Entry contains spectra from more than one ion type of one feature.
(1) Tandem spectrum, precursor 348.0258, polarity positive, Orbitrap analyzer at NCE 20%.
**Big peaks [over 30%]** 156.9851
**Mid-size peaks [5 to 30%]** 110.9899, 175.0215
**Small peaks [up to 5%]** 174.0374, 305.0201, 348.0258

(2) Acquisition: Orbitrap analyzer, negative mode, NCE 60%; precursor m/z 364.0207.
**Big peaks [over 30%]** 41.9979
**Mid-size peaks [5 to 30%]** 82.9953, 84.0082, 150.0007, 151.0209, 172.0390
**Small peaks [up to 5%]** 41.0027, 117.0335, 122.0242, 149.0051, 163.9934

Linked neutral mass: 365.0291 from 348.0258 as [M+H-H2O]+; 365.0280 from 364.0207 as [M-H]-
Neutral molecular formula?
C17H13ClFNO3S
Peak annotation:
from the [M+H-H2O]+ precursor, 175.0215 C10H7OS+; 174.0374 C10H8NS+; 156.9851 C7H3ClFO+
Assigned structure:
O=C(NCC(O)c1ccc(-c2ccsc2)o1)c1c(F)cccc1Cl
